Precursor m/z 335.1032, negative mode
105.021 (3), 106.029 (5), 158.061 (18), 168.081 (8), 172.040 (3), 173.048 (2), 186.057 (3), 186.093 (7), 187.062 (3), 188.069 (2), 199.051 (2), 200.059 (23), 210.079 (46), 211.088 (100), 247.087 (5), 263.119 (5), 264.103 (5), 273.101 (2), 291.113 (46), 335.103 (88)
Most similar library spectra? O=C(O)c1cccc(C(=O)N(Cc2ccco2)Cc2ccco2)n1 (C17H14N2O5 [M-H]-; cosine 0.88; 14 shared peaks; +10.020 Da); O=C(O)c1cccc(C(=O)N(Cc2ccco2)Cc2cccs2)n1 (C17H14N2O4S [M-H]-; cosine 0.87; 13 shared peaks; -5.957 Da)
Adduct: [M-H]-
Formula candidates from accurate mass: C19H16N2O4 (-1.6 ppm), C12H18F6N2S (+2.9 ppm), C12H16N8O2S (-3.6 ppm), C14H22ClFN2O2S (+9.0 ppm); 82 CHNOPSFCl formulas within 10 ppm
What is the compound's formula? C19H16N2O4
What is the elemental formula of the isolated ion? C19H15N2O4-
Peak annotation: 291.113 C18H15N2O2-, 211.088 C13H11N2O-, 200.059 C11H8N2O2-
Compute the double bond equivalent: 13
Structure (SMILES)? O=C(O)c1cccc(C(=O)N(Cc2ccccc2)Cc2ccco2)n1
Instrument: Bruker timsTOF Pro 2
Energy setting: 20 eV
Collision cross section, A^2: 195.2
